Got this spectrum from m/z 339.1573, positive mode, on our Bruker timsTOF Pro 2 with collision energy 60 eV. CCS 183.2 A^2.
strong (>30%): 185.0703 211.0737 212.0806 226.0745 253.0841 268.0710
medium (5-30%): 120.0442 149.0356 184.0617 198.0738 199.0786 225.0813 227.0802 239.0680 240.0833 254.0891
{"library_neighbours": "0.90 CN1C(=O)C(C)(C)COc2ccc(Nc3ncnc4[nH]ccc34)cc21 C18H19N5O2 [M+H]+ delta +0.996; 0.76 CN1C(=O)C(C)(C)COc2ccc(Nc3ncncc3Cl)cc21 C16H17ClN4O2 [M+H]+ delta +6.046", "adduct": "[M+H]+", "formula": "C17H18N6O2", "fragments": "268.0710 C12H8N6O2+; 253.0841 C12H9N6O+; 211.0737 C10H7N6+; 185.0703 C11H9N2O+; 120.0442 C7H6NO+", "smiles": "CN1C(=O)C(C)(C)COc2ccc(Nc3ncnc4[nH]ncc34)cc21"}
